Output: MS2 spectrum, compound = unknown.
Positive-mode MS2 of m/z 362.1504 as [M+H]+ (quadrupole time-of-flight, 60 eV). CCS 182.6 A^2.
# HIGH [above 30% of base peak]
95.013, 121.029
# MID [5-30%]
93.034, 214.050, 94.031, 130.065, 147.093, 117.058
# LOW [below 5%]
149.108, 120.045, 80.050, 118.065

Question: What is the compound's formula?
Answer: C21H19N3O3
Question: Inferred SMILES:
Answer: O=C(Nc1ccc(C(=O)N2CCCC2c2cccnc2)cc1)c1ccco1
